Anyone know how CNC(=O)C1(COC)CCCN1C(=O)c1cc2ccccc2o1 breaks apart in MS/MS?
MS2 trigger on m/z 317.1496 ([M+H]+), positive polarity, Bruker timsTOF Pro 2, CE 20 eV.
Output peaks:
M/Z,Int.,annotation
145.0288,3,C9H5O2+
226.0868,6,C14H12NO2+
258.1133,100,C15H16NO3+
285.1236,18,C16H17N2O3+
286.1083,7,C16H16NO4+
Collision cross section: 172.6
